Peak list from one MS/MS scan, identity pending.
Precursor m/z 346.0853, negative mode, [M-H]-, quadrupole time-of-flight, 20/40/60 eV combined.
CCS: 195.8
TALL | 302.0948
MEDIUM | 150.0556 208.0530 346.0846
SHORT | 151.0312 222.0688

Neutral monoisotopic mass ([M-H]-): 346.0853 + 1.0073 = 347.0926 Da
Of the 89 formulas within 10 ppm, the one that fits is C18H18ClNO4 (+0.4 ppm, RDBE 10).
Explaining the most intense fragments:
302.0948 C17H17ClNO2-, loss of carbon dioxide (CO2)
208.0530 C11H11ClNO-, loss of C7H6O3
151.0312 C9H8Cl-, loss of C9H9NO4
150.0556 C8H8NO2-, loss of C10H9ClO2
Solution: 5-({1-[1-(4-chlorophenyl)cyclopropyl]-N-methylformamido}methyl)-2-methylfuran-3-carboxylic acid (C18H18ClNO4), SMILES Cc1oc(CN(C)C(=O)C2(c3ccc(Cl)cc3)CC2)cc1C(=O)O.
